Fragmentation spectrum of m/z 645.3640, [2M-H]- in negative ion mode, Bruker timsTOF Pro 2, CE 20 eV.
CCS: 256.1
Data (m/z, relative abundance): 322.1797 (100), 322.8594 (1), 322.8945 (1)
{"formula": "C17H21N7", "fragments": "322.1797 C17H20N7-"}
